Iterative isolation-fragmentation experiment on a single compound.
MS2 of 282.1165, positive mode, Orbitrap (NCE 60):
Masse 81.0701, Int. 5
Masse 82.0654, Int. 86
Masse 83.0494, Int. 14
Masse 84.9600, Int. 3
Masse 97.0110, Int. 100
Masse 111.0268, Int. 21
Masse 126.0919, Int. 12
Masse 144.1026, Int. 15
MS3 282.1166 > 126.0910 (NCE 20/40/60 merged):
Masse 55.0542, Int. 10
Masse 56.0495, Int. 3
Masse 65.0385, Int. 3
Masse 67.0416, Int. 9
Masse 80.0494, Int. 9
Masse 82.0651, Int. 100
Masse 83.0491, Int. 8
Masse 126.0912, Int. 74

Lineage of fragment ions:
C14H20NO3S+ -(C7H8O2S)-> C7H12NO+
Question: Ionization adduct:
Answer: [M+H]+
Question: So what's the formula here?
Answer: C14H19NO3S
Question: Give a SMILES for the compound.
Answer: O=C(O)CC1CCN(C(=O)CCc2ccsc2)CC1
